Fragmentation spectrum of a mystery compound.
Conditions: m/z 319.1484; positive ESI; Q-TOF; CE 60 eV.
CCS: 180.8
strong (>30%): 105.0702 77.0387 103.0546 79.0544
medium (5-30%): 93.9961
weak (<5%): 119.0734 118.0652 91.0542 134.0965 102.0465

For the [M+H]+ case the neutral comes to 319.1484 - 1.0073 = 318.1411 Da.
Mass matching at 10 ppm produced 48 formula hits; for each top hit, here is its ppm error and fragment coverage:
C14H23FN2O3S -0.7 ppm, 100%
C10H22N8S2 +0.8 ppm, 94%
C15H16F2N6 +2.1 ppm, 94%
C17H22N2O2S +2.9 ppm, 100%
Tie-break: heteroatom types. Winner C17H22N2O2S (+2.9 ppm, RDBE 8); runner-up C14H23FN2O3S needs more element kinds.
Given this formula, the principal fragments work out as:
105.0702 C8H9+, loss of C9H14N2O2S
103.0546 C8H7+, loss of C9H16N2O2S
93.9961 CH4NO2S+, loss of C16H19N
79.0544 C6H7+, loss of C11H16N2O2S
77.0387 C6H5+, loss of C11H18N2O2S; phenyl
Pretty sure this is CNS(=O)(=O)c1cccc(C(C)NCc2cccc(C)c2)c1 - formula checks out as C17H22N2O2S.
